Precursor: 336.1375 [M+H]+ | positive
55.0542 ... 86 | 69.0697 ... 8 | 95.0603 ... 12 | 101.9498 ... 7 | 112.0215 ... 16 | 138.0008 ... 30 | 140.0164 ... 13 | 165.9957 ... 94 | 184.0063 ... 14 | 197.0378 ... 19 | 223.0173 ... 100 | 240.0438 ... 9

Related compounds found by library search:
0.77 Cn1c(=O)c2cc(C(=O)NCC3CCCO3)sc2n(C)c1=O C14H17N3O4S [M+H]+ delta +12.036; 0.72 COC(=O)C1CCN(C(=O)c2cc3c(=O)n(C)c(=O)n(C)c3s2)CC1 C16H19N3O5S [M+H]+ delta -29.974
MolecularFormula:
C16H21N3O3S
Interpreted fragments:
240.0438 C9H10N3O3S+; 223.0173 C9H7N2O3S+; 197.0378 C8H9N2O2S+; 165.9957 C7H4NO2S+; 69.0697 C5H9+; 55.0542 C4H7+
Tentative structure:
Cn1c(=O)c2cc(C(=O)NC3CCCCCC3)sc2n(C)c1=O
MS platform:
Orbitrap ID-X
Which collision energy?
NCE 60
